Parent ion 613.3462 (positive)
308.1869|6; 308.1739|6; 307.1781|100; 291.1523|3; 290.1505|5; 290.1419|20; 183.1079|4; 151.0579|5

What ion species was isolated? [2M+H]+
What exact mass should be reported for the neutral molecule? 306.1692
Anyone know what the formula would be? C15H22N4O3
What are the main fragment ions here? 307.1781 C15H23N4O3+, 290.1505 C15H20N3O3+
Give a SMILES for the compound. CN1CCC2OCCN(C(=O)c3cc(C(N)=O)cn3C)C2C1
Instrument: Bruker timsTOF Pro 2
CE: 40 eV
Collision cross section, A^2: 241.3
